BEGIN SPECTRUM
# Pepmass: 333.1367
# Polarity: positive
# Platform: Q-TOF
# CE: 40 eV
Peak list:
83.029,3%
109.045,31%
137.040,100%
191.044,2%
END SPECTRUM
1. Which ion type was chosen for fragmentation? [M+H]+
2. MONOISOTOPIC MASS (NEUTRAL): 332.1285
3. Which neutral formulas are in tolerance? C16H17FN4O3 (+2.9 ppm), C13H21FN4O3S (-7.3 ppm), C10H22ClFN4O5 (+9.5 ppm); 64 CHNOPSFCl formulas within 10 ppm
4. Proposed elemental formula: C16H17FN4O3
5. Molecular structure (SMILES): Cc1cc(F)ccc1C(=O)NC1CC(C(=O)O)CC1n1ccnn1
